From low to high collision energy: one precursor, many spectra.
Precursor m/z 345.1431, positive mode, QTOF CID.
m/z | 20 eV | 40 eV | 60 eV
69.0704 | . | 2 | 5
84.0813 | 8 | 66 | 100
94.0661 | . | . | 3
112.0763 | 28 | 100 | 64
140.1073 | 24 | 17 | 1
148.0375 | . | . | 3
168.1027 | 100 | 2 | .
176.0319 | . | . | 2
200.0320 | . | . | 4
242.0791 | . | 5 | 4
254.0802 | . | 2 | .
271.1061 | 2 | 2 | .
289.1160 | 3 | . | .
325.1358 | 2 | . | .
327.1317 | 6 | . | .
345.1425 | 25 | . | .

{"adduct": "[M+H]+", "fragments": "140.1073 C8H14NO+; 112.0763 C6H10NO+; 84.0813 C5H10N+", "formula": "C16H19F3N2O3", "smiles": "CCC(=O)N1CCCC(C(=O)Nc2cc(C(F)(F)F)ccc2O)C1", "name": "N-[2-hydroxy-5-(trifluoromethyl)phenyl]-1-propanoylpiperidine-3-carboxamide"}
